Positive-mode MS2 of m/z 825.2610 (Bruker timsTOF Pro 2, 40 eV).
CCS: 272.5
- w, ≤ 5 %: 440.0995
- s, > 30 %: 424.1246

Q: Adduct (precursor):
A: [2M+Na]+
Q: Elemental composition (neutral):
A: C21H18F3N3O2
Q: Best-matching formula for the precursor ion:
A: C42H36F6N6NaO4+
